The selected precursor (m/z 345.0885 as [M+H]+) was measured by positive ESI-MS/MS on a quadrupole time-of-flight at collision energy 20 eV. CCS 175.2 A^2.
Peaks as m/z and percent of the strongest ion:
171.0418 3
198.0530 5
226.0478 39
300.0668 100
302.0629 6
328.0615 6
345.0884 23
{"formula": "C15H15F3N2O2S", "smiles": "CCC(SCc1coc(-c2ccc(C(F)(F)F)cc2)n1)C(N)=O"}
